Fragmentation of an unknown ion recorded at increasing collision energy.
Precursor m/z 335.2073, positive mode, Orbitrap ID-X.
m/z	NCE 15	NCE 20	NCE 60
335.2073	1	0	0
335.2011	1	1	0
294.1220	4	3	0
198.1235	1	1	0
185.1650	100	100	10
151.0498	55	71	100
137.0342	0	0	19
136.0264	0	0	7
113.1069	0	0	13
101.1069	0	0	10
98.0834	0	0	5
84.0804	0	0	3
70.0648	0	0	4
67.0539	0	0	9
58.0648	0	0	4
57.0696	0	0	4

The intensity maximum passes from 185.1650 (C10H21N2O+) at low energy to 151.0498 (C7H7N2O2+) at high energy.
Adduct: [M+H]+
Formula: C17H26N4O3
Smiles: COc1cc(NC(=O)N2CCN(C3CCOCC3)CC2C)ccn1
